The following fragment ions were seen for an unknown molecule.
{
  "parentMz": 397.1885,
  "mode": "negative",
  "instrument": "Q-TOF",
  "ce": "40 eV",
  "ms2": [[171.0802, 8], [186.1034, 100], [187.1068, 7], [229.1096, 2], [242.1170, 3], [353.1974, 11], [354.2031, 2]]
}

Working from [M-H]-: M = 397.1885 + 1.0073 = 398.1958 Da.
Mass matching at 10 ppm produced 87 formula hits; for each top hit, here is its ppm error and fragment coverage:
C14H26N10O2S -0.8 ppm, 98%
C21H26N4O4 +0.9 ppm, 98%
C11H24F2N10O4 +1.9 ppm, 98%
C18H27FN4O5 -1.9 ppm, 98%
C16H27ClN8O2 +3.1 ppm, 98%
Tied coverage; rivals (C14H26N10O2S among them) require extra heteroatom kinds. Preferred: C21H26N4O4, +0.9 ppm, RDBE 11.
Fragment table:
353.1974 C20H25N4O2-, loss of carbon dioxide (CO2)
186.1034 C11H12N3-, loss of C10H13NO4
Here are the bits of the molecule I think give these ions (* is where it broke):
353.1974 *C1CN(C(=O)c2cc(C3CC3)nc3c2c(C)nn3C)CC1C1CCOC1
186.1034 *c1cc(C2CC2)nc2c1c(C)nn2C
Assigned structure Cc1nn(C)c2nc(C3CC3)cc(C(=O)N3CC(C(=O)O)C(C4CCOC4)C3)c12; molecular formula C21H26N4O4.
